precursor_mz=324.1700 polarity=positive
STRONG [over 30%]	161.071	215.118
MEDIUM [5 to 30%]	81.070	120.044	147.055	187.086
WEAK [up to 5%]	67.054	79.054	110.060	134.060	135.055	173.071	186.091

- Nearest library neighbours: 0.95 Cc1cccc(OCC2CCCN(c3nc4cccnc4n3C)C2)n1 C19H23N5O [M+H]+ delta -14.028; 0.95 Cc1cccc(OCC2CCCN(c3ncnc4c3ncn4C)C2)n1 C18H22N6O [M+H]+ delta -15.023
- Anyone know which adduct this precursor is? [M+H]+
- How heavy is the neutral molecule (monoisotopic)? 323.1634
- Which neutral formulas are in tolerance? C11H25N5O4S (0.0 ppm), C14H21F4N3O (+2.0 ppm), C19H21N3O2 (-2.0 ppm), C10H23FN7O2P (-2.4 ppm), C12H26FN5S2 (+4.2 ppm); 14 CHNOPSFCl formulas within 5 ppm
- Provide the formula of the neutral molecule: C19H21N3O2
- What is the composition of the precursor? C19H22N3O2+
- Main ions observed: 215.118 C13H15N2O+; 161.071 C9H9N2O+; 147.055 C8H7N2O+
- What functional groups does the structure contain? benzene ring; pyridine; piperidine
- Suggested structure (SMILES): Cc1cc(OCC2CCCN(c3nc4ccccc4o3)C2)ccn1
- Instrument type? Orbitrap ID-X
- CE: NCE 60
